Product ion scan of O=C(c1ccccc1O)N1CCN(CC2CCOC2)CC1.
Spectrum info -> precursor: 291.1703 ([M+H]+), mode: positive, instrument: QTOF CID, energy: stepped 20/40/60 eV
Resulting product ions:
65.039:58[C5H5+] 70.066:26[C4H8N+] 84.069:22[C4H8N2+] 93.034:154[C6H5O+] 99.092:161[C5H11N2+] 121.029:923[C7H5O2+] 171.150:999[C9H19N2O+] 291.171:411[C16H23N2O3+]
Collision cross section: 169.7
